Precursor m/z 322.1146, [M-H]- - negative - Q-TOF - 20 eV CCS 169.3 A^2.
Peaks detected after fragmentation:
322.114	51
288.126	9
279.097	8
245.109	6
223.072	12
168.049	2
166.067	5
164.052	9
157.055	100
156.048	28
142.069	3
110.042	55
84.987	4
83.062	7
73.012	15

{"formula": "C14H18FN5OS", "smiles": "CCCn1nnnc1CSC(C)C(=O)Nc1cccc(F)c1", "name": "N-(3-fluorophenyl)-2-{[(1-propyl-1H-1,2,3,4-tetrazol-5-yl)methyl]sulfanyl}propanamide"}
